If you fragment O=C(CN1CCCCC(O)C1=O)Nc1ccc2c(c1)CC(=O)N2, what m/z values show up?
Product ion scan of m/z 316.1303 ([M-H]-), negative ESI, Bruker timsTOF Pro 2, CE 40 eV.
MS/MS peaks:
BIG PEAKS: m/z 147.0559
MID-SIZE PEAKS: m/z 119.0607 146.0490 173.0358 204.0780 270.1256 288.1362
SMALL PEAKS: m/z 187.0512 216.0777 256.1092 286.1195
CCS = 180.5
